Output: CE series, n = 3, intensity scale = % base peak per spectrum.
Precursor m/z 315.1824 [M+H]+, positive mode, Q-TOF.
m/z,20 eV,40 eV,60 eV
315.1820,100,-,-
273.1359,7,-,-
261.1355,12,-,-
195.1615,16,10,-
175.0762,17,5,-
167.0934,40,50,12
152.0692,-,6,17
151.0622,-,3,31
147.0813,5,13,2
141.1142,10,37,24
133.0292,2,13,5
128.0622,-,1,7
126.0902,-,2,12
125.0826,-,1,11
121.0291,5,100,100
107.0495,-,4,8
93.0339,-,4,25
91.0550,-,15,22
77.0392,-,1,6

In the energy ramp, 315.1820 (C17H23N4O2+) starts as the base peak and 121.0291 (C7H5O2+) ends as it.
FRAGMENTS	261.1355 C13H17N4O2+, 175.0762 C11H11O2+, 167.0934 C7H11N4O+, 151.0622 C6H7N4O+, 147.0813 C10H11O+, 141.1142 C6H13N4+, 133.0292 C8H5O2+, 125.0826 C5H9N4+
FORMULA	C17H22N4O2
SMILES	c1(C(=O)Nc2nc(C(C)C)nn2C)ccccc1OC1CCC1
